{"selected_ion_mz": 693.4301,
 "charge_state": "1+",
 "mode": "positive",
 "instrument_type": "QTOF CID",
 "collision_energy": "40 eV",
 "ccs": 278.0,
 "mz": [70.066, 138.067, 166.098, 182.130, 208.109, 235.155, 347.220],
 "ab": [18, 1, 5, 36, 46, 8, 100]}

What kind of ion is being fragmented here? [2M+H]+
Which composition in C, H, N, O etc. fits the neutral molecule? C17H26N6O2
Product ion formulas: 347.220 C17H27N6O2+; 235.155 C12H19N4O+; 208.109 C10H14N3O2+; 182.130 C9H16N3O+; 166.098 C8H12N3O+; 70.066 C4H8N+
Compound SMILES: CC(C)Cn1cc(NC(=O)N2CCCC2c2noc(C(C)C)n2)cn1
Annotated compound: N-[1-(2-methylpropyl)-1H-pyrazol-4-yl]-2-[5-(propan-2-yl)-1,2,4-oxadiazol-3-yl]pyrrolidine-1-carboxamide
